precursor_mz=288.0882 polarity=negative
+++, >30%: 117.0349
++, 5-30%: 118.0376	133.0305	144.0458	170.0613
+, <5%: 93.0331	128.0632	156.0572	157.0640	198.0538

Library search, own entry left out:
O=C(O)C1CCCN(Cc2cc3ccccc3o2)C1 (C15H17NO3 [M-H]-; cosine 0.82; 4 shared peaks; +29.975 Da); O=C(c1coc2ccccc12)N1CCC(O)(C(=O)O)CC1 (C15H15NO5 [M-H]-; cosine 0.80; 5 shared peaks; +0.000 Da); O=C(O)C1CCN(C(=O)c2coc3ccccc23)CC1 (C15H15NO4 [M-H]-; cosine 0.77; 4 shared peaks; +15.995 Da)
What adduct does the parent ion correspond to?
[M-H]-
MolecularFormula:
C15H15NO5
Assign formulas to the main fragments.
170.0613 C11H8NO-; 144.0458 C9H6NO-; 117.0349 C8H5O-
Structural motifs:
carboxylic acid; amide; benzene ring; morpholine; furan
Report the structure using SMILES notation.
O=C(O)CC1CN(C(=O)c2coc3ccccc23)CCO1
Instrument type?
Bruker timsTOF Pro 2
Energy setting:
60 eV
Collision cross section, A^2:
168.5
